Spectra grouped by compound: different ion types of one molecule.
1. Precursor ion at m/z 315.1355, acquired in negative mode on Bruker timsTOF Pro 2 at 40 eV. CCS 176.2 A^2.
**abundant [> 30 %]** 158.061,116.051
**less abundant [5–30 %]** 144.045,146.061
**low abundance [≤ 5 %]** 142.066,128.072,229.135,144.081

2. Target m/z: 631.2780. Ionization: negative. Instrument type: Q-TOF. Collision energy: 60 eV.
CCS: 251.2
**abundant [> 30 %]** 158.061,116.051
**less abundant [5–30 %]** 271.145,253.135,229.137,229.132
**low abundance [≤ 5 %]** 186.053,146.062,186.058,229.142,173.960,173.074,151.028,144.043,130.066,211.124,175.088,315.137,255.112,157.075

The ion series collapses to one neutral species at 316.1428 from 315.1355 as [M-H]-, 316.1426 from 631.2780 as [2M-H]-.
1. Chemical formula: C17H20N2O4
2. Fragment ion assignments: from the [2M-H]- precursor, 271.145 C16H19N2O2-; 253.135 C16H17N2O-; 229.137 C14H17N2O-; 158.061 C10H8NO-; 116.051 C8H6N-
3. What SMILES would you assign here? CC(=O)N1c2ccccc2CC1C(=O)N(CC(=O)O)CC1CC1
4. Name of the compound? 2-{1-[(2S)-1-acetyl-2,3-dihydro-1H-indol-2-yl]-N-(cyclopropylmethyl)formamido}acetic acid
